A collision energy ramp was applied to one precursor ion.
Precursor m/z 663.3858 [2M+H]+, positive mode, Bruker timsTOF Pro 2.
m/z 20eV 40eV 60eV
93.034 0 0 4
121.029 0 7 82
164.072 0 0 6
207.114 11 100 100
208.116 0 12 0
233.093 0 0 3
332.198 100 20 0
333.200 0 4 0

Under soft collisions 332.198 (C18H26N3O3+) leads; under hard collisions 207.114 (C11H15N2O2+) leads.
FORMULA	C18H25N3O3
SMILES	O=C(NCC1CCCC1)N1CCN(C(=O)c2cccc(O)c2)CC1
